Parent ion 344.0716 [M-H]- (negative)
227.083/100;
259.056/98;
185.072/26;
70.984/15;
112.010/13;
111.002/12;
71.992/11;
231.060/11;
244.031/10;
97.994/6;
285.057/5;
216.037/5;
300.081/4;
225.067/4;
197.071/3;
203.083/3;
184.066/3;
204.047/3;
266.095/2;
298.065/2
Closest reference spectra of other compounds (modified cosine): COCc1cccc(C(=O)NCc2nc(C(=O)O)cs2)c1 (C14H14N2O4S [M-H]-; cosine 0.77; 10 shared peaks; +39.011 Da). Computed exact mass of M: 345.0783. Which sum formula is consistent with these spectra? C16H15N3O4S. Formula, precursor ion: C16H14N3O4S-. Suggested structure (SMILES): CN1C(=O)CCc2cc(C(=O)NCc3nc(C(=O)O)cs3)ccc21. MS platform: Bruker timsTOF Pro 2. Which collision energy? 40 eV. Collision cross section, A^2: 184.9.
